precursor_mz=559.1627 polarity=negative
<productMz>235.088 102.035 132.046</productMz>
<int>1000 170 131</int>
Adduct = [2M-H]-
Formula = C16H12N2O3
Fragments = 235.088 C15H11N2O-, 132.046 C8H6NO-, 102.035 C7H4N-
Groups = carboxylic acid, amide, nitrile, benzene ring
Name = 2-[3-(3-cyanobenzamido)phenyl]acetic acid
Smiles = N#Cc1cccc(C(=O)Nc2cccc(CC(=O)O)c2)c1
Instrument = Bruker timsTOF Pro 2
Collision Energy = 60 eV
Ccs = 225.1
